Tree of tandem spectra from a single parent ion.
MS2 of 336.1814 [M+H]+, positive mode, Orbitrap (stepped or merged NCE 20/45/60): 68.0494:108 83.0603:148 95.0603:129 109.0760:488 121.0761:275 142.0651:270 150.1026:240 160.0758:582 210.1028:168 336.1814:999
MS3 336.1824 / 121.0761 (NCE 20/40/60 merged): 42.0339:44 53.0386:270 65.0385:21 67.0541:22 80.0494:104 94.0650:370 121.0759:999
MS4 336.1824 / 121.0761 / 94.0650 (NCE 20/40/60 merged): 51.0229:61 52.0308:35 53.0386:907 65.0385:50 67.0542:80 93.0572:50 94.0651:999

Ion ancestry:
C19H22N5O+, minus C12H13N3O gives C7H9N2+, minus CHN gives C6H8N+
Elemental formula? C19H21N5O. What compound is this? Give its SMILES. C1(c2cn(C)cn2)CN(C(=O)c2cc(C)c3ccccc3n2)CC1N.
